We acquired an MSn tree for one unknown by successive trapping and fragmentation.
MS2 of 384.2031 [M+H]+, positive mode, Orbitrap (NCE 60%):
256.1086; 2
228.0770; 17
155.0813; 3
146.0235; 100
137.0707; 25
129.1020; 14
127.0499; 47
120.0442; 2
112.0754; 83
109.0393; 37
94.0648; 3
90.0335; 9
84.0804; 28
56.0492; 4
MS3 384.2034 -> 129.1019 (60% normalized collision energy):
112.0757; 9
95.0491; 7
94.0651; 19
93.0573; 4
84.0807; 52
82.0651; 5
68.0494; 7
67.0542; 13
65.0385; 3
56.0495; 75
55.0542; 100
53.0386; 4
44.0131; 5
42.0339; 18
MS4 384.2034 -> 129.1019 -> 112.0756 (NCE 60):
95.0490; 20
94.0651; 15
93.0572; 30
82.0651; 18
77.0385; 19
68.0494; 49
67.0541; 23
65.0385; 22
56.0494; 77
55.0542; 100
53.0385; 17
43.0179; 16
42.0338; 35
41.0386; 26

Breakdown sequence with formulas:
C20H26N5O3+ -(C14H13N3O2)-> C6H13N2O+ -(H3N)-> C6H10NO+
- What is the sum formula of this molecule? C20H25N5O3
- Structure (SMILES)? CCn1nc(C)cc1C(=O)Nc1ccccc1C(=O)N1CCC(C(N)=O)CC1
